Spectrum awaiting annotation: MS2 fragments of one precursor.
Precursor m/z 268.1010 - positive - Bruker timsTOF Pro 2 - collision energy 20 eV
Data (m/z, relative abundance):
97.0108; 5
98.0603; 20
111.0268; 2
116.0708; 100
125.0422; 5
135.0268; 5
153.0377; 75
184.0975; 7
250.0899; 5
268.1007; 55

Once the [M+H]+ adduct is accounted for, M = 268.1010 - 1.0073 = 267.0937 Da.
17 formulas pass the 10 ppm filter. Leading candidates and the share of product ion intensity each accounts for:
C10H18FNO4S -1.2 ppm, 62%
C13H17NO3S +3.0 ppm, 100%
C7H18N5O2PS +6.9 ppm, 97%
best_formula=C13H17NO3S ppm_error=+3.0 rdbe=6
Formulas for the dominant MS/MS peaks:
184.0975 C9H14NO3+, loss of C4H4S
153.0377 C8H9OS+, loss of C5H9NO2
116.0708 C5H10NO2+, loss of C8H8OS
98.0603 C5H8NO+, loss of C8H10O2S
97.0108 C5H5S+, loss of C8H13NO3
Each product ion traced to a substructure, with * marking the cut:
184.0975 *CCCC(=O)N1CCC(C(=O)O)C1
153.0377 *C(=O)CCCc1cccs1
116.0708 *N1CCC(C(=O)O)C1
97.0108 *Cc1cccs1
We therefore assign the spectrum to O=C(O)C1CCN(C(=O)CCCc2cccs2)C1, a compound of formula C13H17NO3S.
